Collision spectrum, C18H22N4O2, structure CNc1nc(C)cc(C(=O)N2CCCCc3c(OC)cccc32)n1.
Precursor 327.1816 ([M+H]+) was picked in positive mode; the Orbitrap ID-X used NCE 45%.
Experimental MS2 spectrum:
strong (>30%): 95.0599 122.0708 254.1173 271.1437
medium (5-30%): 81.0442
